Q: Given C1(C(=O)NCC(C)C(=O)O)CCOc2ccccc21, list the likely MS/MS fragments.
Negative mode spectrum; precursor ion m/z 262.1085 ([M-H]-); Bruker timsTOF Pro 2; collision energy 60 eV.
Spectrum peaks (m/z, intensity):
73.029	8	C3H5O2-
102.055	63	C4H8NO2-
106.041	25	C7H6O-
107.049	20	C7H7O-
115.053	10	C9H7-
117.034	15	C8H5O-
132.057	7	C9H8O-
133.065	100	C9H9O-
Collision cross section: 231.6
